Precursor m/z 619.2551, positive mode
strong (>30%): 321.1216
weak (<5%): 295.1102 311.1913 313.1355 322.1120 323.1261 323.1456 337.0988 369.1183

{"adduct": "[2M+Na]+", "formula": "C17H18N2O3", "fragments": "321.1216 C17H18N2NaO3+", "instrument": "Bruker timsTOF Pro 2", "collision_energy": "20 eV", "ccs": "242.3"}
